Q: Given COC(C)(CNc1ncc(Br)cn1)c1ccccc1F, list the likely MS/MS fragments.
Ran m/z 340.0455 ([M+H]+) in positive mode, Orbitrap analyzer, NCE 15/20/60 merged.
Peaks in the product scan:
(109.0445, 7) = C7H6F+
(115.0539, 27) = C9H7+
(133.0446, 10) = C9H6F+
(135.0602, 24) = C9H8F+
(173.9661, 12) = C4H5BrN3+
(185.9660, 3) = C5H5BrN3+
(272.9906, 2)
(288.0140, 2)
(308.0193, 100) = C13H12BrFN3+
